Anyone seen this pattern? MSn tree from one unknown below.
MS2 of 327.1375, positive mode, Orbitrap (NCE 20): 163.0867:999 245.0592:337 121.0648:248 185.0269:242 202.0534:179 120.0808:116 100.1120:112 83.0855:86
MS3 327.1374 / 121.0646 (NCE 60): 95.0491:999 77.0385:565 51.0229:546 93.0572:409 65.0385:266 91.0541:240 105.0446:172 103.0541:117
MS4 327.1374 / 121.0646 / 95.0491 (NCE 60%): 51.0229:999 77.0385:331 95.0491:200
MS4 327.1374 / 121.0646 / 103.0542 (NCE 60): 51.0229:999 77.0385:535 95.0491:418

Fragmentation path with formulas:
C15H23N2O4S+, minus C7H14N2O3S gives C8H9O+, minus C2H2 gives C6H7O+
C15H23N2O4S+, minus C7H14N2O3S gives C8H9O+, minus H2O gives C8H7+
1. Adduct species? [M+H]+
2. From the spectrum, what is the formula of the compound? C15H22N2O4S
3. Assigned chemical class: Benzene and substituted derivatives / Benzenesulfonamides
4. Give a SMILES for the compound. CC(O)c1ccc(S(=O)(=O)NC(=O)NC2CCCCC2)cc1
5. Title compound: Hydroxyhexamide
